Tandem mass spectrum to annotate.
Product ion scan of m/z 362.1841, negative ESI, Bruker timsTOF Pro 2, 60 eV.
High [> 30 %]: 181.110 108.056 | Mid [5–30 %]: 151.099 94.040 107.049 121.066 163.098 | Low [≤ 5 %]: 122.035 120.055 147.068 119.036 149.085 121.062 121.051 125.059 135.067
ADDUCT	[M+HCOO]-
FORMULA	C16H23N5O2
NAME	N-methyl-2-propyl-N-{[(2S,3S)-3-(1H-1,2,4-triazol-5-yl)oxolan-2-yl]methyl}-1H-pyrrole-3-carboxamide
SMILES	CCCc1[nH]ccc1C(=O)N(C)CC1OCCC1c1ncn[nH]1
